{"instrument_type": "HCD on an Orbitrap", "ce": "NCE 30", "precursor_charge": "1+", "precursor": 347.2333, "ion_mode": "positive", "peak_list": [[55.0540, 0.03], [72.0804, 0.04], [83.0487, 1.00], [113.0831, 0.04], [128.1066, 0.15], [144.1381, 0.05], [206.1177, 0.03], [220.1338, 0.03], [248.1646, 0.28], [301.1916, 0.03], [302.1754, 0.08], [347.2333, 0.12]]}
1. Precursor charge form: [M+H]+
2. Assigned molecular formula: C20H30N2O3
3. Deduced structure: CCN1CCN(C(=O)COc2cccc(C(C)C)c2)CC12CCOC2
